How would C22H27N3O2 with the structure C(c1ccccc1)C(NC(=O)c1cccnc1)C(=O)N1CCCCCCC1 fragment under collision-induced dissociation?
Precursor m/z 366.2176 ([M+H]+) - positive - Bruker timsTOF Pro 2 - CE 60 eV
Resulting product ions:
	78.0341;737
	80.0496;76
	106.0294;999
	108.0450;76
	114.1284;269
	119.0737;42
	130.0665;24
	133.0399;24
	134.0482;284
	180.0818;78
	195.0675;21
	196.0769;107
	198.0923;91
	208.0760;44
	225.1031;147
Ion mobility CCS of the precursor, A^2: 199.2
